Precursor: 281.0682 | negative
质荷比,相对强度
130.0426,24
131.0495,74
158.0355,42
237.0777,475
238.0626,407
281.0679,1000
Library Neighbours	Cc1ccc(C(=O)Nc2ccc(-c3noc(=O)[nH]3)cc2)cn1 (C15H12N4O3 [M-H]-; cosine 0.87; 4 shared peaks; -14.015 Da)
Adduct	[M-H]-
Formula	C14H10N4O3
Name	N-[4-(5-oxo-4,5-dihydro-1,2,4-oxadiazol-3-yl)phenyl]pyridine-4-carboxamide
Smiles	O=C(Nc1ccc(-c2noc(=O)[nH]2)cc1)c1ccncc1
Instrument	Bruker timsTOF Pro 2
Collision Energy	20 eV
Ccs	256.4
